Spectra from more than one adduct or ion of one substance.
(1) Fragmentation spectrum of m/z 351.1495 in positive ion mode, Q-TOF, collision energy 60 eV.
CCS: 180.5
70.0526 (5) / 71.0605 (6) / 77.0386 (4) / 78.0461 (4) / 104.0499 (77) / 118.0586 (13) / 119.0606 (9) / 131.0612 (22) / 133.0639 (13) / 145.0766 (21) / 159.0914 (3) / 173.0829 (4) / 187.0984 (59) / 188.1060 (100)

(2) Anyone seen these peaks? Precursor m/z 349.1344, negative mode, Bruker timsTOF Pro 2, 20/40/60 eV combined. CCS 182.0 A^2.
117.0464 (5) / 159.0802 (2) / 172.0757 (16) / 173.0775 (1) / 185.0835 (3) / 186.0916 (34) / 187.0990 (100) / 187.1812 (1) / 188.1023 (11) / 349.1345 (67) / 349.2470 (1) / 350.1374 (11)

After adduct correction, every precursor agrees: 350.1422 from 351.1495 as [M+H]+; 350.1417 from 349.1344 as [M-H]-.
1. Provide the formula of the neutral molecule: C16H22N4O3S
2. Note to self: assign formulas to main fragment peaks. from the [M+H]+ precursor, 187.0984 C10H11N4+, 173.0829 C9H9N4+, 78.0461 C6H6+, 77.0386 C6H5+
3. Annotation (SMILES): CCc1n[nH]c(-c2ccccc2NS(=O)(=O)CC2CCCCO2)n1
